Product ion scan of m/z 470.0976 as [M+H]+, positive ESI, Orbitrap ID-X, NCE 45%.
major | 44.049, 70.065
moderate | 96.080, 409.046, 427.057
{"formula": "C22H19ClF3NO5", "diagnostic_ions": "70.065 = pyrrolinium (proline/pyrrolidine immonium)", "rdbe": "12", "class": "Flavones", "smiles": "CN1CCC(c2c(O)cc(O)c3c(=O)cc(-c4ccc(C(F)(F)F)cc4Cl)oc23)C1CO", "name": "Voruciclib"}
